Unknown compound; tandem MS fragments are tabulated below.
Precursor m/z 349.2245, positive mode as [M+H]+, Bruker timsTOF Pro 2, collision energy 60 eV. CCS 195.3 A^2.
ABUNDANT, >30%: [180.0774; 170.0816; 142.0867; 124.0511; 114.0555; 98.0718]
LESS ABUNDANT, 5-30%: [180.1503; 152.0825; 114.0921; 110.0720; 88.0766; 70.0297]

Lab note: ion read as [M+H]+, so M = 349.2245 - 1.0073 = 348.2172 Da.
Formula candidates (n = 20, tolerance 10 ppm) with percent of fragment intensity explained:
C11H28N10OS +1.1 ppm, 100%
C16H33N2O4P -1.6 ppm, 100%
C18H28N4O3 +3.1 ppm, 100%
Rather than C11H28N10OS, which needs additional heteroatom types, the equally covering C18H28N4O3 is selected (+3.1 ppm, RDBE 7).
Proposed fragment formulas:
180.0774 C8H10N3O2+, loss of C10H19NO
170.0816 C8H12NO3+, loss of C10H17N3
142.0867 C7H12NO2+, loss of C11H17N3O
114.0555 C5H8NO2+, loss of C13H21N3O
98.0718 C4H8N3+, loss of C14H21NO3
Fragment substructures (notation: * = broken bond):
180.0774 *C(=O)CCC(=O)Nc1cc(*)nn1C
170.0816 *C(=O)CCC(=O)N1CCOCC1
142.0867 *CCC(=O)N1CCOCC1
114.0555 *C(=O)N1CCOCC1
Best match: Cn1nc(C2CCCCC2)cc1NC(=O)CCC(=O)N1CCOCC1 [C18H28N4O3]
